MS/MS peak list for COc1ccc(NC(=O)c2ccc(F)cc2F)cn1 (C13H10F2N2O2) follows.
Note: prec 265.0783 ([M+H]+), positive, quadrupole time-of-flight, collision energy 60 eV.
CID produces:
[63.0230,32]
[82.0290,29]
[109.0395,45]
[113.0200,1000]
[120.0245,49]
[127.0357,31]
[140.0311,46]
[141.0152,949]
[151.0358,144]
[152.0324,77]
[158.0415,62]
[178.0475,35]
